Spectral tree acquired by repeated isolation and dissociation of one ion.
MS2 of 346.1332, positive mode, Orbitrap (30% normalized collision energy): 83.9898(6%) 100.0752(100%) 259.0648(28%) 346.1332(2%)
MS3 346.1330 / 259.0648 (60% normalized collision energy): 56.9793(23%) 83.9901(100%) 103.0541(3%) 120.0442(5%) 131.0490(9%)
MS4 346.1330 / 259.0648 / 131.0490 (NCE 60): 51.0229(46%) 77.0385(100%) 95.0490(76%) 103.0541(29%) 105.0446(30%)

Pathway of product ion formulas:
C16H20N5O2S+, minus C4H9NO gives C12H11N4OS+
{"adduct": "[M+H]+", "formula": "C16H19N5O2S", "smiles": "CCOc1ccccc1-c1nn2c(CN3CCOCC3)nnc2s1"}
